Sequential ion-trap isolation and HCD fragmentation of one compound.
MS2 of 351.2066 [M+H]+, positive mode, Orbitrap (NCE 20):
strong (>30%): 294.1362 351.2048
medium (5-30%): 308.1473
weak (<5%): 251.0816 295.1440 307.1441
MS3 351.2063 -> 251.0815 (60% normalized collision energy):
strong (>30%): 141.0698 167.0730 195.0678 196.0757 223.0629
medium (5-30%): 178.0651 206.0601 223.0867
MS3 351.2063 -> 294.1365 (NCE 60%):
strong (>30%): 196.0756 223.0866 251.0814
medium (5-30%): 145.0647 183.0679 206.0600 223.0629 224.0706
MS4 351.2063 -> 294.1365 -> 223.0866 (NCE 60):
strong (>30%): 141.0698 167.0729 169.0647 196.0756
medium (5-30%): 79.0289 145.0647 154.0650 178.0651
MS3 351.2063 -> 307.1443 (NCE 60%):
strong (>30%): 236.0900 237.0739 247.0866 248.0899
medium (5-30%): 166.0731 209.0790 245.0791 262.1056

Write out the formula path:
C22H27N2O2+ -(C7H16)-> C15H11N2O2+
C22H27N2O2+ -(C4H9)-> C18H18N2O2+ -(C4H7O)-> C14H11N2O+
C22H27N2O2+ -(C3H8)-> C19H19N2O2+
Formula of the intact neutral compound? C22H26N2O2
Exam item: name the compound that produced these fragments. Solvent blue 35
Assigned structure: CCCCNc1ccc(NCCCC)c2c1C(=O)c1ccccc1C2=O
